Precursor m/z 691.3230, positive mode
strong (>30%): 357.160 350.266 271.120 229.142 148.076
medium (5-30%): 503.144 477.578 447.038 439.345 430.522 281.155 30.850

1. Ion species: [2M+Na]+
2. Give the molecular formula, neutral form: C13H26N4O4S
3. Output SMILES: N1(C)CCN(S(=O)(=O)N2CCN(C(CC)C(=O)O)CC2)CC1
4. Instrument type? Bruker timsTOF Pro 2
5. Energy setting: 60 eV
6. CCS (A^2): 254.9
